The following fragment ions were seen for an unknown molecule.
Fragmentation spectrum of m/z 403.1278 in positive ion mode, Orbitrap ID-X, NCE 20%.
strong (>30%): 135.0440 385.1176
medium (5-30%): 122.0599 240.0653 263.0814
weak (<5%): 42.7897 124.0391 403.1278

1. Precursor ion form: [M+H]+
2. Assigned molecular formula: C23H18N2O5
3. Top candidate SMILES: C1Oc2ccc(CN3C(=O)C(O)(CC(=O)c4ccccn4)c4ccccc43)cc2O1
